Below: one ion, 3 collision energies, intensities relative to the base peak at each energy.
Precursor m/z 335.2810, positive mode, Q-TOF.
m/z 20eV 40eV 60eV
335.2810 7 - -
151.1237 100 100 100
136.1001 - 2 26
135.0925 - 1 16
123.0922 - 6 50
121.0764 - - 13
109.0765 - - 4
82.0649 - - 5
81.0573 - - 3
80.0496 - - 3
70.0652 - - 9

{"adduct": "[M+H]+", "fragments": "151.1237 C9H15N2+, 136.1001 C8H12N2+, 135.0925 C8H11N2+, 123.0922 C7H11N2+, 121.0764 C7H9N2+", "formula": "C19H34N4O", "smiles": "CCc1nn(C)c(CC)c1CN1CCCC(CC(C)(C)C(N)=O)C1", "name": "3-{1-[(3,5-diethyl-1-methyl-1H-pyrazol-4-yl)methyl]piperidin-3-yl}-2,2-dimethylpropanamide"}
